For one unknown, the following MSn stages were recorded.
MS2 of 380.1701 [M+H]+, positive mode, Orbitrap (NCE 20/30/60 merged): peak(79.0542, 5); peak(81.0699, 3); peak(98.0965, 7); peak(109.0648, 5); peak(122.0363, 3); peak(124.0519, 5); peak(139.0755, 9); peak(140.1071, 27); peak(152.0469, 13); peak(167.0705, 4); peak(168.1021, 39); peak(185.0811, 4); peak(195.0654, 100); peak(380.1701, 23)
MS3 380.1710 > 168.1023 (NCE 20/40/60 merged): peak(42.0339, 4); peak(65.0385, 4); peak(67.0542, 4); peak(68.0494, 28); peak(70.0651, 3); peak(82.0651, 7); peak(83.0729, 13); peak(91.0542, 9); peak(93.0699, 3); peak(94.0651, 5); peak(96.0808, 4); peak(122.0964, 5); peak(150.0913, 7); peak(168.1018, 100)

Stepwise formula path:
C19H26NO7+ -(C10H12O5)-> C9H14NO2+
{"formula": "C19H25NO7", "smiles": "COc1cc(C(=O)OC2(C(=O)O)CC3CCC(C2)N3C)cc(OC)c1OC"}
